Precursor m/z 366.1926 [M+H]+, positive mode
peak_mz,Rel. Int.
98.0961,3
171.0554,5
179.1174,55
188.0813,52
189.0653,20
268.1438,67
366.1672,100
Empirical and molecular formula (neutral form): C20H23N5O2. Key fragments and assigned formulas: 268.1438 C16H18N3O+; 189.0653 C10H9N2O2+; 188.0813 C10H10N3O+; 179.1174 C10H15N2O+; 171.0554 C10H7N2O+; 98.0961 C6H12N+. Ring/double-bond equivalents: 12. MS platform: Orbitrap ID-X. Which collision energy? NCE 20.
